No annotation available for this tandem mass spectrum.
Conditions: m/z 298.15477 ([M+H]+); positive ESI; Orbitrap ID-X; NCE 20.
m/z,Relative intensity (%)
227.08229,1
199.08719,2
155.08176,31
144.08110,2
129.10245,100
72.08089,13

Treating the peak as [M+H]+ leaves a neutral of 298.15477 - 1.0073 = 297.1475 Da.
Even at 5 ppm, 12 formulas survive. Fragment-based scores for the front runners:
C17H19N3O2 -0.8 ppm, 100%
C8H21FN7O2P -1.2 ppm, 100%
C9H21ClFN7O -1.8 ppm, 79%
C10H16FN9O +4.4 ppm, 78%
C14H20FN3O3 -4.6 ppm, 100%
Tied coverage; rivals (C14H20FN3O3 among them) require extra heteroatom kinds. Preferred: C17H19N3O2, -0.8 ppm, RDBE 10.
Fragment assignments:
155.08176 C7H11N2O2+, loss of C10H9N
129.10245 C6H13N2O+, loss of C11H7NO
72.08089 C4H10N+, loss of C13H10N2O2
Structural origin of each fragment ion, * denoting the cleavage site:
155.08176 *C(=O)NCC(=O)N1CCCC1
129.10245 *NCC(=O)N1CCCC1
72.08089 *N1CCCC1
Confirmed: O=C(NCC(=O)N1CCCC1)Nc1ccc2ccccc2c1 (C17H19N3O2).
